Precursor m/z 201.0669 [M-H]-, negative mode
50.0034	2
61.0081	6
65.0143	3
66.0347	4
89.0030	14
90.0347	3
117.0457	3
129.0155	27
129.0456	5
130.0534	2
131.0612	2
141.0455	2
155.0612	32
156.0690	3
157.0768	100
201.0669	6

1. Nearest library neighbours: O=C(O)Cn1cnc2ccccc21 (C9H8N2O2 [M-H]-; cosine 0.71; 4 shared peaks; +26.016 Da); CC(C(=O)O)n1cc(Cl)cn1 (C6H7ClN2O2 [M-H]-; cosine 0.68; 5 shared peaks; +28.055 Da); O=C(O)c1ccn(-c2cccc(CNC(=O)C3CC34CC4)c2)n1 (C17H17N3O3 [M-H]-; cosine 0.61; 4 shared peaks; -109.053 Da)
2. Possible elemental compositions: C11H10N2O2 (-0.3 ppm), C8H14ClF3 (+2.8 ppm), C6H13F3N2S (-4.8 ppm); 4 CHNOPSFCl formulas within 5 ppm
3. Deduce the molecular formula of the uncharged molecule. C11H10N2O2
4. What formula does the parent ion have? C11H9N2O2-
5. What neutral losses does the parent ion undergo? CO2 (carbon dioxide) to 157.0768, CH2O2 (formic acid (or H2O + CO)) to 155.0612
6. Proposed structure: C1CC1c1cn2cc(C(=O)O)ccc2n1
7. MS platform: Orbitrap ID-X, MSn scans merged into one pseudo-MS2
8. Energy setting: NCE 20/30/40/60 merged
